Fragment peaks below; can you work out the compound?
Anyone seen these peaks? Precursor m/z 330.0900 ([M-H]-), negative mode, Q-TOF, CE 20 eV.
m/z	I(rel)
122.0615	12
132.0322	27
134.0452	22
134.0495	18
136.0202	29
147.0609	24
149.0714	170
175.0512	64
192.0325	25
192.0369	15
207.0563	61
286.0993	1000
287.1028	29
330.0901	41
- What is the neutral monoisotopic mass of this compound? 331.0968
- Molecular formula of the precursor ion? C16H13FN3O4-
- Identify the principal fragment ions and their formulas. 286.0993 C15H13FN3O2-, 175.0512 C9H7N2O2-, 149.0714 C8H9N2O-
- Which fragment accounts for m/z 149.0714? C8H9N2O-
- What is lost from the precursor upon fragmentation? CO2 (carbon dioxide) to 286.0993
- Candidate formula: C16H14FN3O4
- Degree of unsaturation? 11
- Can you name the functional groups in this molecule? carboxylic acid, amide, benzene ring, pyridine, aryl fluoride
- Report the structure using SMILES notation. c1cc(F)cc(NC(=O)CN(C)C(=O)c2ccc(C(=O)O)nc2)c1
- Name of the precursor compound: 5-({[(3-fluorophenyl)carbamoyl]methyl}(methyl)carbamoyl)pyridine-2-carboxylic acid
